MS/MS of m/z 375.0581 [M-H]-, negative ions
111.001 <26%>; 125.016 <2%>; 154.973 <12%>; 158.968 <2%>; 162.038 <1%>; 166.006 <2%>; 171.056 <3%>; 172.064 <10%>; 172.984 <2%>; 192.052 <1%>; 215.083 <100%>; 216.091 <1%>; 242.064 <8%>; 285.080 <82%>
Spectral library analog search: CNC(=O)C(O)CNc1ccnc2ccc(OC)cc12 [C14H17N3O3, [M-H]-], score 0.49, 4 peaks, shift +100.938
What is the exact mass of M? 376.0648
Neutral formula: C18H17ClN2O3S
Write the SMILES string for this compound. CC(=O)N1CCc2cc(NC(=O)CS(=O)c3ccc(Cl)cc3)ccc21
Instrument: Bruker timsTOF Pro 2
Collision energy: 40 eV
CCS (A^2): 191.2
